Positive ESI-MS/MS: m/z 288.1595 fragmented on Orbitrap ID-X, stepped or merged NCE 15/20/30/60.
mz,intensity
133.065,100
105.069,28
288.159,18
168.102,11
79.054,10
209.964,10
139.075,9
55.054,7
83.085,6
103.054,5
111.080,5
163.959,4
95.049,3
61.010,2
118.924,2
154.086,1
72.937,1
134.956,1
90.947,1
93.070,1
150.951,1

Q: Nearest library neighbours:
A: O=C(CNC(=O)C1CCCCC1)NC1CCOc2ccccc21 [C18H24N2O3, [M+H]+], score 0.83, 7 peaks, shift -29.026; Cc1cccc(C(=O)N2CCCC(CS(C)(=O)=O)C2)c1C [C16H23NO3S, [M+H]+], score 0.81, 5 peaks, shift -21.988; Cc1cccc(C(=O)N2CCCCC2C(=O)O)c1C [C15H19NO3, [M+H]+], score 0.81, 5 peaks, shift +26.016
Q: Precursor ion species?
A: [M+H]+
Q: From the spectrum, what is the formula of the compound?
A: C17H21NO3
Q: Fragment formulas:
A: 168.102 C9H14NO2+; 139.075 C8H11O2+; 133.065 C9H9O+; 105.069 C8H9+; 79.054 C6H7+
Q: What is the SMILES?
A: O=C(NCc1cccc2c1OCC2)C12CCCC1OCC2
